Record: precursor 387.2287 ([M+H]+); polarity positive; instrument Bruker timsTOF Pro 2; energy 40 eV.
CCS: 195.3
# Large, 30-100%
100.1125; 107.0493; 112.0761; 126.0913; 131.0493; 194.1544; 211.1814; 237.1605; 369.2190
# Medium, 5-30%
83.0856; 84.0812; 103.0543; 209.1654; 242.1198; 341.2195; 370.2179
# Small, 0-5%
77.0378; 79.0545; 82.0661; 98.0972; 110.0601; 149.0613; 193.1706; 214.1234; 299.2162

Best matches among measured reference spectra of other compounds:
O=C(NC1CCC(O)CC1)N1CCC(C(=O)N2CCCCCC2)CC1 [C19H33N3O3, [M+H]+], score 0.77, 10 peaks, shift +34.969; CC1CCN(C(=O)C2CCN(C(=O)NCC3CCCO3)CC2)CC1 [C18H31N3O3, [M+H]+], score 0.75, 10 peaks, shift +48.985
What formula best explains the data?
C22H30N2O4
What's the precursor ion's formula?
C22H31N2O4+
What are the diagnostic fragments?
84.0812 = tetrahydropyridinium (piperidine type)
Enter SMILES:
CC1CCCN(C(=O)C2CCN(C(=O)CC(C(=O)O)c3ccccc3)CC2)C1
